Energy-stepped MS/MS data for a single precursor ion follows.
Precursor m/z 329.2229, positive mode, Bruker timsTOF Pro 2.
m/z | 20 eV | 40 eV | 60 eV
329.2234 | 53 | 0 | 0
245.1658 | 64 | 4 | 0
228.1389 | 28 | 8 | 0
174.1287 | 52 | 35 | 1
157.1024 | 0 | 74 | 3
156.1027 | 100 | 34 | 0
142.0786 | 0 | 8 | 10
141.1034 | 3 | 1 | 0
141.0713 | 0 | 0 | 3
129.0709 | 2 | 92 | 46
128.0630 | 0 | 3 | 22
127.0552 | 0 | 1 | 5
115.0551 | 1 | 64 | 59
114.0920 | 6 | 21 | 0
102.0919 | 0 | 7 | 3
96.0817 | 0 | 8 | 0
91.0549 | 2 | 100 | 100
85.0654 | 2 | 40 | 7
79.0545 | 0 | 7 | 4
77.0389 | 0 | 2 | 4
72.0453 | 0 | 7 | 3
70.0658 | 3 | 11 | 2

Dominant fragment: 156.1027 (C8H14NO2+) at low energy, 91.0549 (C7H7+) at high energy.
So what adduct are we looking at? [M+H]+. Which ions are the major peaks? 245.1658 C15H21N2O+; 228.1389 C15H18NO+; 174.1287 C12H16N+; 157.1024 C12H13+; 156.1027 C8H14NO2+; 142.0786 C11H10+; 129.0709 C10H9+; 128.0630 C10H8+. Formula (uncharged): C20H28N2O2. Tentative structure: CC(C)CC(=O)NCCC(=O)N1CCCC1C=Cc1ccccc1.
